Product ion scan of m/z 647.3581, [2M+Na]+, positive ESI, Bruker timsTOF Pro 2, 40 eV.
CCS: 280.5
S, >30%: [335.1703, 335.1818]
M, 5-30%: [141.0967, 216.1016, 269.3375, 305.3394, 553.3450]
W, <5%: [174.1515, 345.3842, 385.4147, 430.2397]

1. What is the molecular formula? C19H24N2O2
2. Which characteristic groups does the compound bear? urea; benzene ring
3. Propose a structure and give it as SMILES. CC(CCc1ccccc1)NC(=O)NCCOc1ccccc1
